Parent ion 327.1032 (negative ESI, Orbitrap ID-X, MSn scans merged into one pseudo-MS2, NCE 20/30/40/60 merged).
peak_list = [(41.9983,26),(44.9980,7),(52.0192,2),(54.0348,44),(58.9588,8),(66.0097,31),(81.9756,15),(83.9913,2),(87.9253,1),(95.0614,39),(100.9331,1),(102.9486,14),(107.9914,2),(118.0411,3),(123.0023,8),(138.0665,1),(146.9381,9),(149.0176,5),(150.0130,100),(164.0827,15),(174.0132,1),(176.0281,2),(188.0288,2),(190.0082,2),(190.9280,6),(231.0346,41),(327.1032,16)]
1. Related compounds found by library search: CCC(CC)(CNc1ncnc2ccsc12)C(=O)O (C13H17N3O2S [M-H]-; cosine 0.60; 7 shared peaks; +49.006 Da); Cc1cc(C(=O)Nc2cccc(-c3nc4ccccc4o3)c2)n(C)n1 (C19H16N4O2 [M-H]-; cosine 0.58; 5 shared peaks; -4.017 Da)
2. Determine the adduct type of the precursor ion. [M-H]-
3. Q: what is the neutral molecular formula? C15H16N6OS
4. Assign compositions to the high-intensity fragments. 231.0346 C10H7N4OS-; 164.0827 C8H10N3O-; 150.0130 C6H4N3S-; 149.0176 C7H5N2S-; 118.0411 C6H4N3-; 95.0614 C5H7N2-; 54.0348 C3H4N-; 41.9983 CNO-
5. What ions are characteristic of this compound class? 41.9983 = cyanate
6. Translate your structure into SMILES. Cc1cc(C(=O)NC2CN(c3ncnc4ccsc34)C2)n(C)n1
